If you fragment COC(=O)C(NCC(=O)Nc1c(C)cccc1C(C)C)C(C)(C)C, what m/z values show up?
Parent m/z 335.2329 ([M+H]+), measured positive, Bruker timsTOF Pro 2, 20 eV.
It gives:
ProductMz | norm. int. | label
:--- | :--- | :---
335.2337 | 0.33 | C19H31N2O3+
275.2127 | 1.00 | C17H27N2O+
158.1183 | 0.22 | C8H16NO2+
130.1231 | 0.15 | C7H16NO+
